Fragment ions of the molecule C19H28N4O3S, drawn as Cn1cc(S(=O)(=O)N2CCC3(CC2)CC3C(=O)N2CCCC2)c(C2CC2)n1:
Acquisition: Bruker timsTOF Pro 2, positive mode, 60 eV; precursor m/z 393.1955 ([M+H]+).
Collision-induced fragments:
(72.0810, 0.99) (94.0651, 0.31) (95.0620, 0.53) (98.0062, 1.00) (112.0219, 0.37) (115.0328, 0.27) (119.0609, 0.39) (120.0685, 0.27) (121.0762, 0.31) (127.0330, 0.39) (139.0328, 0.41) (143.0283, 0.44)
